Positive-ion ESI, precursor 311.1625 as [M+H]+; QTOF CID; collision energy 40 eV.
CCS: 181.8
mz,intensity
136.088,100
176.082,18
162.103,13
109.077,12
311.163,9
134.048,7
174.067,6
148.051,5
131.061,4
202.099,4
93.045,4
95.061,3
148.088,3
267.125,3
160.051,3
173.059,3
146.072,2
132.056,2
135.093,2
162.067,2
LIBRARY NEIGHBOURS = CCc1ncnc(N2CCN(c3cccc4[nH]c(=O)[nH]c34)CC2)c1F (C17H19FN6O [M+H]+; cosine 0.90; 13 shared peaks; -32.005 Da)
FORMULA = C16H18N6O
PRECURSOR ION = C16H19N6O+
FRAGMENTS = 176.082 C9H10N3O+; 174.067 C9H8N3O+; 162.103 C9H12N3+; 148.051 C7H6N3O+; 136.088 C7H10N3+
GROUPS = aniline nitrogen; benzene ring; piperazine; imidazole; pyrimidine
SMILES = Cc1cncnc1N1CCN(c2cccc3[nH]c(=O)[nH]c23)CC1
